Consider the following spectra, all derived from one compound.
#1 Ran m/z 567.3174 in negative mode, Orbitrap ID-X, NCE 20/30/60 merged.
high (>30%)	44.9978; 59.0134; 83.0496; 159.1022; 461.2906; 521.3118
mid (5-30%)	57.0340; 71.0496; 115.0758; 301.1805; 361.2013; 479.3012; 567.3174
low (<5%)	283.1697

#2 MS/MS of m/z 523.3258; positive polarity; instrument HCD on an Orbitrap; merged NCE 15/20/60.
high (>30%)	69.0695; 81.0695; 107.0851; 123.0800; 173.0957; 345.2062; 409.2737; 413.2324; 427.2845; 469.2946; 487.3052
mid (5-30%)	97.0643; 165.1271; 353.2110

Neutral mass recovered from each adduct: 522.3192 from 567.3174 as [M+HCOO]-; 522.3185 from 523.3258 as [M+H]+.
Suggest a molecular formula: C29H46O8
Major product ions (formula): from the [M+H]+ precursor, 487.3052 C29H43O6+, 427.2845 C27H39O4+, 413.2324 C25H33O5+, 81.0695 C6H9+, 69.0695 C5H9+
Which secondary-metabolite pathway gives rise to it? Terpenoids > Steroids
Proposed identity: 2-O-Acetyl-20-hydroxyecdysone
Predicted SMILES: CC(=O)OC1CC2(C)C(CC1O)C(=O)C=C1C2CCC2(C)C(C(C)(O)C(O)CCC(C)(C)O)CCC12O
Which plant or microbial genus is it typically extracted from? Rhaponticum
